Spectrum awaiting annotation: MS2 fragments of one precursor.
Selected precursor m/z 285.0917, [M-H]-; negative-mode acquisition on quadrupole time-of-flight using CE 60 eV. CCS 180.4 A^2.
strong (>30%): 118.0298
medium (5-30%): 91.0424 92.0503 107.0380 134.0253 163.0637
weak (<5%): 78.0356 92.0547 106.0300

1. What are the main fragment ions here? 163.0637 C9H9NO2-, 118.0298 C7H4NO-, 92.0503 C6H6N-, 91.0424 C6H5N-
2. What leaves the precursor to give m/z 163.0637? C3H8NO2S
3. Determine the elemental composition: C12H18N2O4S
4. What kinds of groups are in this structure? amide, methoxy, sulfonamide, benzene ring
5. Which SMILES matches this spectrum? COCC(=O)Nc1ccc(S(=O)(=O)NC(C)C)cc1
